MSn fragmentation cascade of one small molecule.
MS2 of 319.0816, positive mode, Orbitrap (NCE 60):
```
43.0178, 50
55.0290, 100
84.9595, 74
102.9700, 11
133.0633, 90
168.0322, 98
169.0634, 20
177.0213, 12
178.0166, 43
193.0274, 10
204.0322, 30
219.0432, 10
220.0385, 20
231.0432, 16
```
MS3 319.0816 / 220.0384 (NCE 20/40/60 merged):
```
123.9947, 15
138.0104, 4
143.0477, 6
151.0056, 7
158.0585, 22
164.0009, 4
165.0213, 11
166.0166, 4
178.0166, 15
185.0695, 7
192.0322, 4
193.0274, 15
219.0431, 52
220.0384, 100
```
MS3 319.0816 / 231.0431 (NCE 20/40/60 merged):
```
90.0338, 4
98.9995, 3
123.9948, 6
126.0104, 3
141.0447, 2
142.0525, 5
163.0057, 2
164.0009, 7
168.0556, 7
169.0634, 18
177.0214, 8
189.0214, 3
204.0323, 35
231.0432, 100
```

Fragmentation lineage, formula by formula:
C12H12ClN8O+, minus C3H5N3O gives C9H7ClN5+
C12H12ClN8O+, minus CH4N4O gives C11H8ClN4+
ADDUCT: [M+H]+
FORMULA: C12H11ClN8O
SMILES: O=C(CCn1cnnn1)Nc1cc(Cl)ccc1-n1cncn1
